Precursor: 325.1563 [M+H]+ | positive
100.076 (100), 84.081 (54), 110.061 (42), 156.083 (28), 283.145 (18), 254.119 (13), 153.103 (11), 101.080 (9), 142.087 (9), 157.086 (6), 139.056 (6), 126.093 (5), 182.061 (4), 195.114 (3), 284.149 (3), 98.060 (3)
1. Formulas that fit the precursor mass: C9H21FN8O2S (-0.6 ppm), C16H21FN2O4 (+1.5 ppm), C17H22F2N2S (+5.7 ppm), C24H20O (-7.4 ppm), C16H22ClFN4 (-8.3 ppm); 41 CHNOPSFCl formulas within 10 ppm
2. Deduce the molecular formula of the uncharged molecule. C16H21FN2O4
3. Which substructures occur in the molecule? amide, alcohol, benzene ring, piperidine, aryl fluoride
4. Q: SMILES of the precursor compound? CC(=O)N1CCCC(O)(C(=O)NCCOc2cccc(F)c2)C1
5. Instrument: Bruker timsTOF Pro 2
6. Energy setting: 40 eV
7. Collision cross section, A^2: 170.8
